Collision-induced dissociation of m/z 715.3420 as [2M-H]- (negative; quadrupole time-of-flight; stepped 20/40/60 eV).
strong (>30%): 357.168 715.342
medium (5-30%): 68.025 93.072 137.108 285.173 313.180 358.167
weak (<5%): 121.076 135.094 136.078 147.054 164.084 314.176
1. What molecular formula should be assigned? C17H22N6O3
2. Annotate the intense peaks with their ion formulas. 357.168 C17H21N6O3-; 313.180 C16H21N6O-; 285.173 C16H21N4O-; 135.094 C8H11N2-; 93.072 C7H9-; 68.025 C2H2N3-
3. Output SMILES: C#CCCC1(CCC(=O)NC2CCCCC2n2cc(C(=O)O)nn2)N=N1
